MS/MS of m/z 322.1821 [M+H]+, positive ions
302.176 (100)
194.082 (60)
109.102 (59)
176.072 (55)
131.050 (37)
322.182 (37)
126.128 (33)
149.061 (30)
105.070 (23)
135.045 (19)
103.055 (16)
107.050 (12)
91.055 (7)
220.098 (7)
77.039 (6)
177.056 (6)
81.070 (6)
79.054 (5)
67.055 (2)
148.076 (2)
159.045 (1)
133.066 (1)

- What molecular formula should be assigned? C18H24FNO3
- What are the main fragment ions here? 302.176 C18H24NO3+, 194.082 C10H12NO3+, 109.102 C8H13+
- Compound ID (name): 4-(2-{[1-(4-fluorocyclohexyl)ethyl]carbamoyl}ethyl)benzoic acid
- SMILES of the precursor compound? CC(NC(=O)CCc1ccc(C(=O)O)cc1)C1CCC(F)CC1
- MS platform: Bruker timsTOF Pro 2
- Energy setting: stepped 20/40/60 eV
- CCS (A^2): 181.1
